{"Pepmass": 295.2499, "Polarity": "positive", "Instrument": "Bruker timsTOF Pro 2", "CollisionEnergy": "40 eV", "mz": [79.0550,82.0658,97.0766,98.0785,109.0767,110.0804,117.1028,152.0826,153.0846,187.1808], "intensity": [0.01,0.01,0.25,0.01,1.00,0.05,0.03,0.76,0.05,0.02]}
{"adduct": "[M+H]+", "formula": "C16H30N4O", "smiles": "Cc1n[nH]c(C)c1CNC(=O)N(CC(C)C)CC(C)(C)C", "name": "1-[(3,5-dimethyl-1H-pyrazol-4-yl)methyl]-3-(2,2-dimethylpropyl)-3-(2-methylpropyl)urea"}
